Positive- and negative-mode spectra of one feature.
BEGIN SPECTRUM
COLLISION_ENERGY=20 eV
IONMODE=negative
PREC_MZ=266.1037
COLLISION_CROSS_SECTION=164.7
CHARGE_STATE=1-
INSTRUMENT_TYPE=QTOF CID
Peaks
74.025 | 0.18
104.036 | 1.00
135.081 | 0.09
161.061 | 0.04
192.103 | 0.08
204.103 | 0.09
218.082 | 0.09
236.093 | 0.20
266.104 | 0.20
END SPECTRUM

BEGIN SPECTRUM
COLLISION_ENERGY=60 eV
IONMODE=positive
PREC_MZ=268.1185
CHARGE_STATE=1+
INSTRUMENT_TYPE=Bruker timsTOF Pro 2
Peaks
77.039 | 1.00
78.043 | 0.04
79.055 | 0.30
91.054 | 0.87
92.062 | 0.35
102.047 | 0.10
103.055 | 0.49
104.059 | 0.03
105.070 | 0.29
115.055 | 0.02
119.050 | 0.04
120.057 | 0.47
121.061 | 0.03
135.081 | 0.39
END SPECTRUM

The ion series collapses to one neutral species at 267.1110 from 266.1037 as [M-H]-; 267.1112 from 268.1185 as [M+H]+.
Formula: C13H17NO5
Fragments: from the [M-H]- precursor, 236.093 C12H14NO4-; 204.103 C12H14NO2-; 135.081 C9H11O-; 104.036 C3H6NO3-; 74.025 C2H4NO2-
Smiles: COc1cc(CC(=O)NC(CO)C(=O)O)ccc1C
